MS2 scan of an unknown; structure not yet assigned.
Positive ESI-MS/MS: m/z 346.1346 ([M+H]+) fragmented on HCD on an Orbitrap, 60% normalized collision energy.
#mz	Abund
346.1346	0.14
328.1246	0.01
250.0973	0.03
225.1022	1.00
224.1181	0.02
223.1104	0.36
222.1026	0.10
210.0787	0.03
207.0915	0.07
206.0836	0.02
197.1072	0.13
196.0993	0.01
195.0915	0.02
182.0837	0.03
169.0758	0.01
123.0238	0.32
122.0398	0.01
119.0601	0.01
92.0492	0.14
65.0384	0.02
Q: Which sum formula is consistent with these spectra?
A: C21H16FN3O
Q: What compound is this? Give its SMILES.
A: Cc1cc(-c2nc3ccccc3[nH]2)ccc1NC(=O)c1ccccc1F
